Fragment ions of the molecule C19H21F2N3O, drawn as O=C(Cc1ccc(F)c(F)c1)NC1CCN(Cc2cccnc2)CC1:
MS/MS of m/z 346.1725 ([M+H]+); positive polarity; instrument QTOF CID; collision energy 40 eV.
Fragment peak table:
30-100%	94.066; 92.050; 82.066 [C5H8N+]
5-30%	175.124; 93.058 [C6H7N+]
0-5%	127.036 [C7H5F2+]; 80.051
Collision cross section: 183.3
